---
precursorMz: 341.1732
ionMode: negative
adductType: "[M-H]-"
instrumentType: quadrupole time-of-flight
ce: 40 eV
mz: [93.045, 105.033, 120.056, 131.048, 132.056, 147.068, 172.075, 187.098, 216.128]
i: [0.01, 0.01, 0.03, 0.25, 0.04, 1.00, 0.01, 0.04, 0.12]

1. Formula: C17H22N6O2
2. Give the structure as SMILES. Cc1cn2nc(NC3CCN(C(=O)C4CCCC(=O)N4)C3)ccc2n1
